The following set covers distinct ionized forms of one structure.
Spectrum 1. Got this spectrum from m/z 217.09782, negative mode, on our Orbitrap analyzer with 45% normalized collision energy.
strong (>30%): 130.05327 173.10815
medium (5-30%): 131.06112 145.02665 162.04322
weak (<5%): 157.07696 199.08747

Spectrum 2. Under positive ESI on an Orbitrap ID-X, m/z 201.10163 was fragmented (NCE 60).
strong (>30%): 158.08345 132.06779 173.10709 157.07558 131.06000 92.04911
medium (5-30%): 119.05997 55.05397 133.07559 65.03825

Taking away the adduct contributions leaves 218.1051 from 217.09782 as [M-H]-; 218.1049 from 201.10163 as [M+H-H2O]+.
Which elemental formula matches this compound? C12H14N2O2
Interpreted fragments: from the [M+H-H2O]+ precursor, 173.10709 C11H13N2+, 158.08345 C10H10N2+, 157.07558 C10H9N2+, 132.06779 C8H8N2+, 131.06000 C8H7N2+
Propose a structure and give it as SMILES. C(=O)(O)C(C)(C)Cc1nc2ccccc2[nH]1
